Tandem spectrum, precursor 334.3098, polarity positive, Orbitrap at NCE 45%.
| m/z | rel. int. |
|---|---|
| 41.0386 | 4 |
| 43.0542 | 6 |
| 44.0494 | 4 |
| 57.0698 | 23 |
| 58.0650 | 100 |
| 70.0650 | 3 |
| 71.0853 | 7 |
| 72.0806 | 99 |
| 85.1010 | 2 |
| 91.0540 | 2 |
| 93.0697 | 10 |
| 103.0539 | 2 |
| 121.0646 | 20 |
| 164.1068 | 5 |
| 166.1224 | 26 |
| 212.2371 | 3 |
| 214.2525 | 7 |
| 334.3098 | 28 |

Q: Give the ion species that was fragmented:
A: [M]+
Q: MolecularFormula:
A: C22H40NO+
Q: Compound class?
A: Benzenoids / Phenol ethers
Q: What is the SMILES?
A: CCCCCCCCCCCC[N+](C)(C)CCOc1ccccc1
Q: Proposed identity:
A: Domiphen
